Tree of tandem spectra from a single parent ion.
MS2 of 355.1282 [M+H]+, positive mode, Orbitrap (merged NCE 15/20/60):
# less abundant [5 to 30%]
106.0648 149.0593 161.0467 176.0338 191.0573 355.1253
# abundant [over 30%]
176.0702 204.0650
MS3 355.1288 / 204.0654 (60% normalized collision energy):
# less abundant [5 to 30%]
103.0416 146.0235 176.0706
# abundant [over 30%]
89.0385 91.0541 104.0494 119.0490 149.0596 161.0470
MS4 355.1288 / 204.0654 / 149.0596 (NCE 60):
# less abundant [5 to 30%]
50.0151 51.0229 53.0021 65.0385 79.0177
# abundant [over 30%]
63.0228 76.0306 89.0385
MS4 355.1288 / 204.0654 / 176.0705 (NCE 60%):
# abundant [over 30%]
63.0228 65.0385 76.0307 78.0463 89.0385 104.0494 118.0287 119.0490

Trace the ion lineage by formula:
C19H19N2O5+, minus C8H9NO2 gives C11H10NO3+, minus C2HNO gives C9H9O2+
C19H19N2O5+, minus C8H9NO2 gives C11H10NO3+, minus CO gives C10H10NO2+
FORMULA: C19H18N2O5
SMILES: O=C(NC(C(=O)O)c1ccccc1)c1cc2c(OC)ccc(OC)c2[nH]1
